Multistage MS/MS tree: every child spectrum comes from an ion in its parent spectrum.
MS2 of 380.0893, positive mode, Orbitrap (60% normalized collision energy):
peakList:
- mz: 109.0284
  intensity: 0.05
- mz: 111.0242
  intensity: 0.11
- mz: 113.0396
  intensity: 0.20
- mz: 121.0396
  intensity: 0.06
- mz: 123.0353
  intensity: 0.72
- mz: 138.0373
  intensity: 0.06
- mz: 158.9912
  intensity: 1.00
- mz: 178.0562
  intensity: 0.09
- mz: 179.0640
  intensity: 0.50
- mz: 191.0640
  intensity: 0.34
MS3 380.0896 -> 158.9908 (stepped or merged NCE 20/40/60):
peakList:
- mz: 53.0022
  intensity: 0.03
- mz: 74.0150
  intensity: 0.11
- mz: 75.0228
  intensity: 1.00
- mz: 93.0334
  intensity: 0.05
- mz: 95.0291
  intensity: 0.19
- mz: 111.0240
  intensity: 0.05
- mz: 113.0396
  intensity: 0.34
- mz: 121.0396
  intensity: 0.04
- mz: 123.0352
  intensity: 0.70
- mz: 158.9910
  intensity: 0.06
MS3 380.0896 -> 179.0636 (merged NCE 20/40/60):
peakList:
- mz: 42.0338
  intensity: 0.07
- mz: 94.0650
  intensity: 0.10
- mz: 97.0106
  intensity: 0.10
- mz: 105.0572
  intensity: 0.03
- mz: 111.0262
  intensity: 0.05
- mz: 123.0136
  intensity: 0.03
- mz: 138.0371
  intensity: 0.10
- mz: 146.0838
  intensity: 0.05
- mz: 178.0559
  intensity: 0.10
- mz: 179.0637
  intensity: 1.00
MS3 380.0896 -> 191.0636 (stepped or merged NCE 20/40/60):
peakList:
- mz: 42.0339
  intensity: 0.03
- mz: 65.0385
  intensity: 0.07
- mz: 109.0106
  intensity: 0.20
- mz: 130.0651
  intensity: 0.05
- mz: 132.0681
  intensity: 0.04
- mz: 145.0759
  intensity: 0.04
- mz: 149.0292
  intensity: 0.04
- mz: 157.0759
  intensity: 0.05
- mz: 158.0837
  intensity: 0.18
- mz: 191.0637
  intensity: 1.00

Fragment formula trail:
C17H19FN3O2S2+ -(C11H15N3S)-> C6H4FO2S+
C17H19FN3O2S2+ -(C8H8FNO2S)-> C9H11N2S+
C17H19FN3O2S2+ -(C7H8FNO2S)-> C10H11N2S+
Adduct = [M+H]+
Formula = C17H18FN3O2S2
Smiles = Cc1nn(CCNS(=O)(=O)c2ccccc2F)c(C)c1-c1cccs1
